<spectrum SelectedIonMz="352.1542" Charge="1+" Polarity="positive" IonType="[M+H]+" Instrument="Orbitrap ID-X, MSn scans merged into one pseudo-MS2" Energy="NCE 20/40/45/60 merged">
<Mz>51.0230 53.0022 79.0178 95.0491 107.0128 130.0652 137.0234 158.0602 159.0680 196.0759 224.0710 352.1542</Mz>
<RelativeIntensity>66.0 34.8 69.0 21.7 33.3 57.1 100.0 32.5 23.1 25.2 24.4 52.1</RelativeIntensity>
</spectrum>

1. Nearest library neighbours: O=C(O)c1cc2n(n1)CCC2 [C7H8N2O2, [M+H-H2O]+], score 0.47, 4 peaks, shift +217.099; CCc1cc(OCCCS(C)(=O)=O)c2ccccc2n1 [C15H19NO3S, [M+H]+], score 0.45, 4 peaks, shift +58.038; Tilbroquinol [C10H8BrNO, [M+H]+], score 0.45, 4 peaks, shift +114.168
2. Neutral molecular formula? C21H21NO4
3. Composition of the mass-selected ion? C21H22NO4+
4. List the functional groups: lactam; benzene ring
5. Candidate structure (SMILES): CCCCCN1C(=O)C2(COc3cc4c(cc32)OCO4)c2ccccc21
